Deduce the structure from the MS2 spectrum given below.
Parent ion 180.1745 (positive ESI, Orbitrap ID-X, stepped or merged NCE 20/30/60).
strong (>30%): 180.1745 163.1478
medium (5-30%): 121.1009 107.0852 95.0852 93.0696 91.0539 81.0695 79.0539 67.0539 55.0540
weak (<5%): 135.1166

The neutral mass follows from [M+H]+ as 180.1745 - 1.0073 = 179.1672 Da.
Tolerance 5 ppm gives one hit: C12H21N, mass error -1.0 ppm, RDBE 3.
Candidate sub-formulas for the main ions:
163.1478 C12H19+, loss of ammonia (H3N)
107.0852 C8H11+, loss of C4H11N
95.0852 C7H11+, loss of C5H11N
93.0696 C7H9+, loss of C5H13N
81.0695 C6H9+, loss of C6H13N
79.0539 C6H7+, loss of C6H15N
67.0539 C5H7+, loss of C7H15N
Here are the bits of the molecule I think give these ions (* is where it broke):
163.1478 *C(C)C12CC3CC(CC(C3)C1)C2
These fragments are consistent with rimantadine, C12H21N (CC(N)C12CC3CC(CC(C3)C1)C2).
